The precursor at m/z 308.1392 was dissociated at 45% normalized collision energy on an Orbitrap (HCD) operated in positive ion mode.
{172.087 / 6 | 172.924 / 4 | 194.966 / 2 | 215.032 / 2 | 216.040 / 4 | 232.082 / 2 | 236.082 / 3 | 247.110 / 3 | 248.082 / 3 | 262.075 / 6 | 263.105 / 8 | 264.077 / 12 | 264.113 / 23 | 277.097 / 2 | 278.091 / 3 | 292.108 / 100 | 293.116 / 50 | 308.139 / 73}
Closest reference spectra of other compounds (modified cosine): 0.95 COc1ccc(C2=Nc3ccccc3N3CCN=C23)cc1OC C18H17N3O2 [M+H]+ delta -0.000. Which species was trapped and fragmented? [M+H]+. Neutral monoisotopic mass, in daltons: 307.1321. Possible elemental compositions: C18H17N3O2 (-0.5 ppm), C12H22ClF4NO (-2.2 ppm), C12H23Cl2N5 (-3.7 ppm); 16 CHNOPSFCl formulas within 5 ppm. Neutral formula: C18H17N3O2. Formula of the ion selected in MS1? C18H18N3O2+. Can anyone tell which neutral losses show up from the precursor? CH3 (a methyl radical) to 293.116. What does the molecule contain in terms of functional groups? carbamate; benzene ring; pyridine. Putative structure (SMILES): Cc1cc(NNC(=O)OCc2ccccc2)c2ccccc2n1.
